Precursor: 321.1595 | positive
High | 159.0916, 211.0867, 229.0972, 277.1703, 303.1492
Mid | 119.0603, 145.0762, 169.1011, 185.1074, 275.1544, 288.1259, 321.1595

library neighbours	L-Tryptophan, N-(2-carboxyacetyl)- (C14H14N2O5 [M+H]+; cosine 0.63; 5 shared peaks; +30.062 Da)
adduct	[M+H]+
neutral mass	320.1525
candidate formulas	C12H21F5N2O2 (-0.3 ppm), C20H20N2O2 (-0.8 ppm), C13H25F4O2P (-1.9 ppm), C15H23F3N2S (-3.7 ppm), C17H21FN2O3 (-4.4 ppm); 18 CHNOPSFCl formulas within 5 ppm
formula	C20H20N2O2
fragments	303.1492 C20H19N2O+, 288.1259 C19H16N2O+, 277.1703 C19H21N2+, 275.1544 C19H19N2+, 229.0972 C13H13N2O2+, 211.0867 C13H11N2O+, 159.0916 C10H11N2+, 119.0603 C7H7N2+
neutral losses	H2O (water) to 303.1492, CO2 (carbon dioxide) to 277.1703, CH2O2 (formic acid (or H2O + CO)) to 275.1544
groups	lactone; aniline nitrogen; benzene ring
smiles	Cc1ccc(C2Nc3ccccc3NC3=C2C(=O)OC(C)C3)cc1
instrument	Orbitrap ID-X
collision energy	NCE 30
